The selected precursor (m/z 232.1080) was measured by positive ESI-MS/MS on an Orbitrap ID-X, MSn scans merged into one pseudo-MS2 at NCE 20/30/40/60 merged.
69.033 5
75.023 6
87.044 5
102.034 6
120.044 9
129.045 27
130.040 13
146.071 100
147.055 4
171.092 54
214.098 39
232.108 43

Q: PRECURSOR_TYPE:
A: [M+NH4]+
Q: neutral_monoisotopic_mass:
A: 214.0742
Q: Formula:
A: C12H10N2O2
Q: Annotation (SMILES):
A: O=C(O)c1ccc(Nc2cccnc2)cc1
